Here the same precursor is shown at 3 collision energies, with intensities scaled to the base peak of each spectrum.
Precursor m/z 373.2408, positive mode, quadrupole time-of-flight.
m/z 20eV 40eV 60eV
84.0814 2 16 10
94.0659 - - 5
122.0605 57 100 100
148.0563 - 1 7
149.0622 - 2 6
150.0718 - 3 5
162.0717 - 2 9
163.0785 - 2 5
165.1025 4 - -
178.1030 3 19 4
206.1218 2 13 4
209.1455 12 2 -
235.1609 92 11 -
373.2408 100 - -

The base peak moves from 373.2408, C21H30FN4O+, at the lowest energy to 122.0605, C7H8NO+, at the highest.
adduct: [M+H]+
fragments: 235.1609 C14H20FN2+; 209.1455 C12H18FN2+; 206.1218 C12H15FN2+; 178.1030 C11H13FN+; 122.0605 C7H8NO+; 84.0814 C5H10N+
formula: C21H29FN4O
smiles: CCN1CCN(c2ccc(F)cc2C(C)NC(=O)c2ccn(C)c2C)CC1
name: N-{1-[2-(4-ethylpiperazin-1-yl)-5-fluorophenyl]ethyl}-1,2-dimethyl-1H-pyrrole-3-carboxamide
